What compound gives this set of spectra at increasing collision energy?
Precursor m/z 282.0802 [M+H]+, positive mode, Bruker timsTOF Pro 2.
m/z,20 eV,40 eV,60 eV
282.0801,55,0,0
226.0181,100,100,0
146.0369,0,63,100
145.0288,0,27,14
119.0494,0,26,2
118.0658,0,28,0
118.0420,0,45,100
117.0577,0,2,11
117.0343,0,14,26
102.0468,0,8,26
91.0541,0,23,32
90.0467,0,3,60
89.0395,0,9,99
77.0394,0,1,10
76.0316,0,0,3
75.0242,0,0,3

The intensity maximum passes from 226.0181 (C9H8NO4S+) at low energy to 118.0420 (C8H6O+) at high energy.
formula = C13H15NO4S
smiles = CC(C)(C)NS(=O)(=O)c1ccc2oc(=O)ccc2c1
name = N-tert-butyl-2-oxo-2H-chromene-6-sulfonamide
